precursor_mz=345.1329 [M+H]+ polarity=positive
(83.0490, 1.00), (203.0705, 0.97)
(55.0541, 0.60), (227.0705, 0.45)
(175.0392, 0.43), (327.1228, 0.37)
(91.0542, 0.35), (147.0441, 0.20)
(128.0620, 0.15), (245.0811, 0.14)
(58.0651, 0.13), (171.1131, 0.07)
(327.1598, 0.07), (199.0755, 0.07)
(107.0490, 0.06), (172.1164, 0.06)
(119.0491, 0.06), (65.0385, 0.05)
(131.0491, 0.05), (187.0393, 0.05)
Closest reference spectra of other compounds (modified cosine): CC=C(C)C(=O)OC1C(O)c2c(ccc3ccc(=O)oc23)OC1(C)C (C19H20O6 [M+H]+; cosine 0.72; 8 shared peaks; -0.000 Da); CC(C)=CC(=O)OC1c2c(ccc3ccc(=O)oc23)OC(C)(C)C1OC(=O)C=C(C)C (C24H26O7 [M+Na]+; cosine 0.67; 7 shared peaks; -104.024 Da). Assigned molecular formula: C19H20O6. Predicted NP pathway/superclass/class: Shikimates and Phenylpropanoids / Coumarins. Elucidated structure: CC=C(C)C(=O)OC1c2c(ccc3ccc(=O)oc23)OC(C)(C)C1O. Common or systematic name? Qianhucoumarin A. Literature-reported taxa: Peucedanum japonicum. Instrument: Orbitrap ID-X, MSn scans merged into one pseudo-MS2. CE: stepped or merged NCE 15/20/40/60.
